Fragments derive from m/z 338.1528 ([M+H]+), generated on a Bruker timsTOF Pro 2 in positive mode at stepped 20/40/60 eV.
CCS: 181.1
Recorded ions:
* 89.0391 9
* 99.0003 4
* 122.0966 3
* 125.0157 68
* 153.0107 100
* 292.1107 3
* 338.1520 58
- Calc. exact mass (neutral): 337.1445
- Formula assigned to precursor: C18H25ClNO3+
- Write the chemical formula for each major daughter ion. 292.1107 C16H19ClNO2+; 153.0107 C8H6ClO+; 125.0157 C7H6Cl+; 89.0391 C7H5+
- Peak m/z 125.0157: C7H6Cl+
- Which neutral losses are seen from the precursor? C2H6O (ethanol) to 292.1107
- Diagnostic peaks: 125.0157 = chlorobenzyl
- Anyone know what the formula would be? C18H24ClNO3
- How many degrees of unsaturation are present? 7
- What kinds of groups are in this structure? amide; alcohol; benzene ring; piperidine; aryl chloride
- What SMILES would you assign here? CCOC1CC(O)C12CCN(C(=O)c1cccc(Cl)c1C)CC2
